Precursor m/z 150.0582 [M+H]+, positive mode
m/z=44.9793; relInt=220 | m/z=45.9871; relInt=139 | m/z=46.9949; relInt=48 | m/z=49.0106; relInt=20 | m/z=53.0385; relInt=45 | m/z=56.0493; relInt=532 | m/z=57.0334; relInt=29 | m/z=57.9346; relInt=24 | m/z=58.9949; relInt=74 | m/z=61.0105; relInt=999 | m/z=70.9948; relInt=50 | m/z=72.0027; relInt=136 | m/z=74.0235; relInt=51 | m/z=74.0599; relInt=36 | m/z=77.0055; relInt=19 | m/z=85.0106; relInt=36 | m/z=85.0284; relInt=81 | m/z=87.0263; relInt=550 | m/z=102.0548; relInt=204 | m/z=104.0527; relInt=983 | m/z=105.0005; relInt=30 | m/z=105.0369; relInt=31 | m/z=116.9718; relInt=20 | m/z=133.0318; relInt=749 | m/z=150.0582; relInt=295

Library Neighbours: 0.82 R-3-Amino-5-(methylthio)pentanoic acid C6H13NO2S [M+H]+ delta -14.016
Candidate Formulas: C5H11NO2S (-0.8 ppm), C3H5F2N5 (-2.5 ppm)
Formula: C5H11NO2S
Class: Amino acids, peptides, and analogues
Np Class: Amino acids and Peptides / Small peptides / Aminoacids
Smiles: O=C(O)C(N)CCSC
Name: methionine
Instrument: Orbitrap ID-X, MSn scans merged into one pseudo-MS2
Collision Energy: merged NCE 15/20/40/60
